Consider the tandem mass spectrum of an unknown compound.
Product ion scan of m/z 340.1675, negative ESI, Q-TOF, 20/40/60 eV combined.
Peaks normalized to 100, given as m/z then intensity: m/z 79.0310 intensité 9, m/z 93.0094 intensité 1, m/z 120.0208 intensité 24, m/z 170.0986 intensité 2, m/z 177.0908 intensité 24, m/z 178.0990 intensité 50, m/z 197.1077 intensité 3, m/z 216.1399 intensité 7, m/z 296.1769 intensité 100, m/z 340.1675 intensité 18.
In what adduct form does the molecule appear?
[M-H]-
Can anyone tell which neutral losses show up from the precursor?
CO2 (carbon dioxide) to 296.1769
Formula:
C19H23N3O3
Molecular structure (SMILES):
Cc1cccc(C)c1CN(CC(C)C)C(=O)c1cnc(C(=O)O)cn1
